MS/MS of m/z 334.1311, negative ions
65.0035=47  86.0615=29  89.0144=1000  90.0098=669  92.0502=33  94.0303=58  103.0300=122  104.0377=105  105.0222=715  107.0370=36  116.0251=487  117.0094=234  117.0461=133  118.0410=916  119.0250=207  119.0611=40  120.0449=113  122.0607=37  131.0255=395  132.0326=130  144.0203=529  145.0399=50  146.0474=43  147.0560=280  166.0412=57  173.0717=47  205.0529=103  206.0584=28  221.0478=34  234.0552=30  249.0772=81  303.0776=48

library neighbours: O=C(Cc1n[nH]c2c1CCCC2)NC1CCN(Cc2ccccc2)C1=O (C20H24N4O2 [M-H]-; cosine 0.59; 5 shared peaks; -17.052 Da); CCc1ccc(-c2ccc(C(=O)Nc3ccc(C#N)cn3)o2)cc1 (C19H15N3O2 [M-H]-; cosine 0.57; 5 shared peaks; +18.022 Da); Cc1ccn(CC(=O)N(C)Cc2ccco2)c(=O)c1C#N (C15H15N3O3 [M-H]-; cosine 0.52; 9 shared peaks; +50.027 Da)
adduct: [M-H]-
formula: C18H17N5O2
rdbe: 13
smiles: CCc1cc(C(=O)Nc2ccncc2C#N)c2c(C(C)C)noc2n1
instrument: Bruker timsTOF Pro 2
collision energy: 60 eV
ccs: 180.9
